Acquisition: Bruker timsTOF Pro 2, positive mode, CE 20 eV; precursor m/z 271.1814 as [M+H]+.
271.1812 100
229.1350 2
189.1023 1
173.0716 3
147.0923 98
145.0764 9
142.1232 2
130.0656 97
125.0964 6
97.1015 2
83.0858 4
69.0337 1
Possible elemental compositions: C17H22N2O (+3.4 ppm), C11H24F2N2O3 (-5.1 ppm), C14H26N2OS (-9.1 ppm); 11 CHNOPSFCl formulas within 10 ppm
What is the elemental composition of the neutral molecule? C17H22N2O
Precursor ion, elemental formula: C17H23N2O+
For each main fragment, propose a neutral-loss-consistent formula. 147.0923 C9H11N2+; 145.0764 C9H9N2+; 130.0656 C9H8N+
Neutral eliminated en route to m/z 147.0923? C8H12O
Write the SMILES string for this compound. C=CCC(C)(C)CC(=O)Nc1c(C)[nH]c2ccccc12
